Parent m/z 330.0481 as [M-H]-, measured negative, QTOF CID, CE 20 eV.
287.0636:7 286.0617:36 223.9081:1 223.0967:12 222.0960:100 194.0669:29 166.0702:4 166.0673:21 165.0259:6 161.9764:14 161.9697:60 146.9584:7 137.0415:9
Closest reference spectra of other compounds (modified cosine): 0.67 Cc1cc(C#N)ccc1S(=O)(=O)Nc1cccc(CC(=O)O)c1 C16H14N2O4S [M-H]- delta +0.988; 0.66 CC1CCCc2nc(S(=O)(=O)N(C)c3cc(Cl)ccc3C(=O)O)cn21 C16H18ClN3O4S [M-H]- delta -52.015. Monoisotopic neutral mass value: 331.0548. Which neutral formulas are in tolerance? C13H17NO5S2 (+1.7 ppm), C14H13N5OS2 (-2.3 ppm), C19H10FN3S (-7.8 ppm); 86 CHNOPSFCl formulas within 10 ppm. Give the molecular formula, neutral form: C13H17NO5S2. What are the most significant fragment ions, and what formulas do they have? 161.9697 C4H4NO2S2-; 146.9584 C4H3O2S2-. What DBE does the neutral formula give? 6. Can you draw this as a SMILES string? O=C(O)c1cc(S(=O)(=O)N2CCC(C3(O)CC3)CC2)cs1.
